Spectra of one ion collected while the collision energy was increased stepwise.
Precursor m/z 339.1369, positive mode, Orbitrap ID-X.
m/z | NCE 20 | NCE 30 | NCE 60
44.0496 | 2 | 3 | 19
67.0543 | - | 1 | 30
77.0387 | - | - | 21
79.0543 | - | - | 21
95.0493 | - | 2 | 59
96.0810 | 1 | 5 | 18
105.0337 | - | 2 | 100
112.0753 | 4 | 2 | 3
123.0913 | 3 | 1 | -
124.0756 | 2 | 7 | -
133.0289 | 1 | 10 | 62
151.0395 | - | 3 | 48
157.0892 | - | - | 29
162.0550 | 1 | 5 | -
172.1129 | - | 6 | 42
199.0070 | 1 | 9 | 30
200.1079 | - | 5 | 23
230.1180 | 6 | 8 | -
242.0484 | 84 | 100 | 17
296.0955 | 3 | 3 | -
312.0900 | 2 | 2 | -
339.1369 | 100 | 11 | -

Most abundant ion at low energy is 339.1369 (C16H23N2O4S+); at high energy it is 105.0337 (C7H5O+).
Question: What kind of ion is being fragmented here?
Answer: [M+H]+
Question: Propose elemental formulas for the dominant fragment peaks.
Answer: 242.0484 C10H12NO4S+; 200.1079 C13H14NO+; 199.0070 C8H7O4S+; 172.1129 C12H14N+; 157.0892 C11H11N+; 133.0289 C8H5O2+; 105.0337 C7H5O+; 96.0810 C6H10N+
Question: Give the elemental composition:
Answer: C16H22N2O4S
Question: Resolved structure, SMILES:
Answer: C=C1CCN(C(=O)c2ccc(OC)c(S(=O)(=O)N(C)C)c2)CC1
